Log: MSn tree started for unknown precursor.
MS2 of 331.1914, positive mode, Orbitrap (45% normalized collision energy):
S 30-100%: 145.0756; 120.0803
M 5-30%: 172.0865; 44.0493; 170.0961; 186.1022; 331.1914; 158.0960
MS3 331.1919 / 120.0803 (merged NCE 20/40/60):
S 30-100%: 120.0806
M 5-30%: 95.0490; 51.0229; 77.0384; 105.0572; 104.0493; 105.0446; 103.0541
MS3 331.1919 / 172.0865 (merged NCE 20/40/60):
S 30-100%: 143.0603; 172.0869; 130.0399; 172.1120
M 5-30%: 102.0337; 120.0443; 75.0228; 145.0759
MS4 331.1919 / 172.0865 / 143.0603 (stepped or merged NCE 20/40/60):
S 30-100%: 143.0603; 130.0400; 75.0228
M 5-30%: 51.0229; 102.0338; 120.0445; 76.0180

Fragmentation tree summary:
C21H23N4+, minus C13H13N3 gives C8H10N+
C21H23N4+, minus C11H13N gives C10H10N3+, minus CH3N gives C9H7N2+
- Which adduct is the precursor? [M+H]+
- What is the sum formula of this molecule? C21H22N4
- Structure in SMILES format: Cc1nc2ccccc2nc1N1CC2CN(c3ccccc3)CC2C1
